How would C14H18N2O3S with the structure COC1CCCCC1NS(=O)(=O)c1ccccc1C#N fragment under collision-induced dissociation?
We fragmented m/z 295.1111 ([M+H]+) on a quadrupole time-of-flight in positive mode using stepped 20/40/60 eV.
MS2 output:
strong (>30%): 81.070 [C6H9+] 113.097 [C7H13O+] 183.023 [C7H7N2O2S+]
medium (5-30%): 79.055 [C6H7+] 102.034 [C7H4N+] 165.996 [C7H4NO2S+] 295.111 [C14H19N2O3S+]
weak (<5%): 77.039 [C6H5+]
